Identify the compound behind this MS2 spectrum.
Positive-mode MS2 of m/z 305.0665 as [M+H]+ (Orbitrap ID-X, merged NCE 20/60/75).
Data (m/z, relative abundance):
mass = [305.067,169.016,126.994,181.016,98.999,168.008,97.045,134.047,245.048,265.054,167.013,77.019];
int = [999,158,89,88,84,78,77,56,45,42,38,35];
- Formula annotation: C13H12ClF3N2O
- SMILES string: FC(F)(F)C1CCN(c2nc3ccc(Cl)cc3o2)CC1
